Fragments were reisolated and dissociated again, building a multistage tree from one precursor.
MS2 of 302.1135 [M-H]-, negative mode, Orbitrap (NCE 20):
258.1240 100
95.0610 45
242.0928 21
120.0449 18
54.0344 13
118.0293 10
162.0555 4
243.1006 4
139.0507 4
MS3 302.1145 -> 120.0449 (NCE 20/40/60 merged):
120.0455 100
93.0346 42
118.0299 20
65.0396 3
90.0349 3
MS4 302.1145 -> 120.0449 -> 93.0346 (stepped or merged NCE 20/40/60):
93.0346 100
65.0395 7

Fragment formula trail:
C15H16N3O4- -(C8H10N2O3)-> C7H6NO- -(CHN)-> C6H5O-
formula	C15H17N3O4
smiles	COc1ccc(C(NC(=O)c2cc(C)nn2C)C(=O)O)cc1
